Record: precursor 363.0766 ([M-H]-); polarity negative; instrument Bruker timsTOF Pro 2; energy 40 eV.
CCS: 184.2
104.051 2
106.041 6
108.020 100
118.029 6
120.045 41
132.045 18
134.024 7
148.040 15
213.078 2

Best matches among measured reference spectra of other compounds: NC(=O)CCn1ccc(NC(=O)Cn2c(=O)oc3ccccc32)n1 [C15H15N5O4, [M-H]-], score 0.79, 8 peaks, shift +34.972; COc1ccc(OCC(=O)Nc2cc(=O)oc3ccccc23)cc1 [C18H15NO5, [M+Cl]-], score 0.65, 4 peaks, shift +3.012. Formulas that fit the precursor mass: C15H16N4O5S (-0.7 ppm), C17H18Cl2N4O (-5.2 ppm), C11H18ClN6O4P (+6.3 ppm), C11H17F5N4S2 (+6.6 ppm); 140 CHNOPSFCl formulas within 10 ppm. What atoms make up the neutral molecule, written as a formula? C15H16N4O5S. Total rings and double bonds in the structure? 10. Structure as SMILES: CS(=O)(=O)CCn1ccc(NC(=O)Cn2c(=O)oc3ccccc32)n1. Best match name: N-[1-(2-methanesulfonylethyl)-1H-pyrazol-3-yl]-2-(2-oxo-2,3-dihydro-1,3-benzoxazol-3-yl)acetamide.
